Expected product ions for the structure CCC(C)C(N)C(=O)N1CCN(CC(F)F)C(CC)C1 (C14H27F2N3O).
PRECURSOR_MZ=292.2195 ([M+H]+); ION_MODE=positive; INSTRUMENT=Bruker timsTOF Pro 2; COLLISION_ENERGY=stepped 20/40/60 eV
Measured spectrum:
high: 86.096 [C5H12N+] 179.136 [C8H17F2N2+]. mid: 88.056 [C4H7FN+] 108.062 [C4H8F2N+] 292.220 [C14H28F2N3O+]. low: 69.070 [C5H9+] 72.081 [C4H10N+] 98.097 [C6H12N+] 137.090 [C5H11F2N2+].
CCS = 168.2
